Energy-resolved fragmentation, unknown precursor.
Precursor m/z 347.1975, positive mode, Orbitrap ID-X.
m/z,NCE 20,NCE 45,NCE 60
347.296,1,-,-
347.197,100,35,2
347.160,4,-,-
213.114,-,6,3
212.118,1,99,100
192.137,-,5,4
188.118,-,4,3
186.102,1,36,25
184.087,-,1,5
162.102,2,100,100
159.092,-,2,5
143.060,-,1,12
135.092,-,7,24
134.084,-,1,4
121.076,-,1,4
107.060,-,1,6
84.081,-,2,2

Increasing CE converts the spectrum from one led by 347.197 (C20H23N6+) to one led by 212.118 (C13H14N3+).
{"adduct": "[M+H]+", "formula": "C20H22N6", "smiles": "Cc1nc2ccccc2nc1N1CCN(c2ncnc3c2CCC3)CC1"}
